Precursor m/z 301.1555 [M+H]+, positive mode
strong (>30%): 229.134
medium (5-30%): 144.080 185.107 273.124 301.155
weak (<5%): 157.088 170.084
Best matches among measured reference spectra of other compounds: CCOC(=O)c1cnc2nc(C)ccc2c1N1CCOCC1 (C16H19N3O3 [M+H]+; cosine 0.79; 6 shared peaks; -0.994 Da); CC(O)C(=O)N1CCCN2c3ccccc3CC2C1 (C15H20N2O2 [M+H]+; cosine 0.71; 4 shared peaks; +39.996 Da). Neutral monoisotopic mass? 300.1474. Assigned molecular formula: C17H20N2O3. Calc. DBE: 9. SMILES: CCOC(=O)c1cnc2ccc(C)cc2c1N1CCOCC1. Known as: ethyl 6-methyl-4-(4-morpholinyl)-3-quinolinecarboxylate. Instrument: Orbitrap ID-X. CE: NCE 45.
